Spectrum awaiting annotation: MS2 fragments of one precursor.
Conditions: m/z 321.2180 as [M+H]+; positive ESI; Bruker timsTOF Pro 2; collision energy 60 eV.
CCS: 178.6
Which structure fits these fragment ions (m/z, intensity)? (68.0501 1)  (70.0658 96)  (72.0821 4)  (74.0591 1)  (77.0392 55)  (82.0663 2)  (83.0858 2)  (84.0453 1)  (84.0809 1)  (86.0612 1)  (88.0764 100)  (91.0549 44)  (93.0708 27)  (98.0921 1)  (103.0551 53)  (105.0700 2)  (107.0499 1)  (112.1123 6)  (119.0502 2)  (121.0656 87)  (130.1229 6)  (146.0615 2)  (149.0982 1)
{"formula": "C18H28N2O3", "smiles": "CCOc1ccc(CCNC(=O)N2CCC(C)OC(C)C2)cc1"}
